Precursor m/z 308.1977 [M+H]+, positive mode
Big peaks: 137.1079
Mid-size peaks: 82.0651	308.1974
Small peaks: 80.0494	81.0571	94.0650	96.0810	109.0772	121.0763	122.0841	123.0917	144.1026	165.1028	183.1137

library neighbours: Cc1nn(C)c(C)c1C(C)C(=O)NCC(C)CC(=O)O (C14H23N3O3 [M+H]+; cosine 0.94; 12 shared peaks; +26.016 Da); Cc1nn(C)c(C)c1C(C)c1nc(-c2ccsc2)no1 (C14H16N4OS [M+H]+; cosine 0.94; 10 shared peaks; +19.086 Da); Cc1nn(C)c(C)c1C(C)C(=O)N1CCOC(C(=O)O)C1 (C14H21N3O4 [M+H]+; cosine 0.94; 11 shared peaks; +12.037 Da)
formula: C16H25N3O3
fragments: 137.1079 C8H13N2+; 82.0651 C5H8N+
smiles: Cc1nn(C)c(C)c1C(C)C(=O)N(CC(C)C(=O)O)C1CC1
instrument: Bruker timsTOF Pro 2
collision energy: 20/40/60 eV combined
ccs: 169.6
